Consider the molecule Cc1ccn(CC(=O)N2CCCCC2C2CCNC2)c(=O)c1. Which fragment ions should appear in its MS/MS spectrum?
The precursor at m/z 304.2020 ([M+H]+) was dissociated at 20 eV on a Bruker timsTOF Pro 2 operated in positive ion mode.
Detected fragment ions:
122.0604 4
150.0555 100
155.1545 49
286.1919 11
304.2027 91
